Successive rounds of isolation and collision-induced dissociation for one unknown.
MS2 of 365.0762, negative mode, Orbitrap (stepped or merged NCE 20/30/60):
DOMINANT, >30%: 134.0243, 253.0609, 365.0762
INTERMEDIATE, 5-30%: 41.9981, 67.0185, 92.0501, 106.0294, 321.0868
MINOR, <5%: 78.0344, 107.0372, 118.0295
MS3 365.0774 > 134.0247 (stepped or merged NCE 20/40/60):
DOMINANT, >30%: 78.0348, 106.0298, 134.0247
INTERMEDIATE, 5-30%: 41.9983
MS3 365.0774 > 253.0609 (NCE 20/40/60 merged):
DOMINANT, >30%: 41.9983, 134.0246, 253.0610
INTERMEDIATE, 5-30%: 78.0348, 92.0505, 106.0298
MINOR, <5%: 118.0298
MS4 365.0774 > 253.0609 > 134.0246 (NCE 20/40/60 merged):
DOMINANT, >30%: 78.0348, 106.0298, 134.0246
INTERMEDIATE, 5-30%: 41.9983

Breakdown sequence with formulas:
C19H13N2O6- -(C12H9NO4)-> C7H4NO2-
C19H13N2O6- -(C5H4O3)-> C14H9N2O3- -(C7H5NO)-> C7H4NO2-
Precursor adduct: [M-H]-. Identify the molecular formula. C19H14N2O6. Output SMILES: O=C(Nc1ccc(O)c(C(=O)O)c1)c1cccc(NC(=O)c2ccco2)c1.
